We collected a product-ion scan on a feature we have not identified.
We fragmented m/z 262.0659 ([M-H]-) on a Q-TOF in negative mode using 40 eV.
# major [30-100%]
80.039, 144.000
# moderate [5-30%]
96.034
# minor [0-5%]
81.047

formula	C12H13N3O2S
smiles	Cc1[nH]ncc1S(=O)(=O)N1CCc2ccccc21
